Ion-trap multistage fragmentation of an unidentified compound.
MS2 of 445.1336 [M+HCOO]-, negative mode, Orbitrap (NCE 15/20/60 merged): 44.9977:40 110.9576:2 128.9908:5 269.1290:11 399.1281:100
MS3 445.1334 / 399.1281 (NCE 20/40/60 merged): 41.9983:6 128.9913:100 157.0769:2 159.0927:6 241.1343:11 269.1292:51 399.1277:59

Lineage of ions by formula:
C23H23ClFN2O4-, minus CH2O2 gives C22H21ClFN2O2-
FORMULA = C22H22ClFN2O2
SMILES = O=C(NCc1ccc2c(c1)CCCN2C(=O)C1CCC1)c1cc(F)ccc1Cl
NAME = 2-CHLORO-N-[(1-CYCLOBUTANECARBONYL-1,2,3,4-TETRAHYDROQUINOLIN-6-YL)METHYL]-5-FLUOROBENZAMIDE
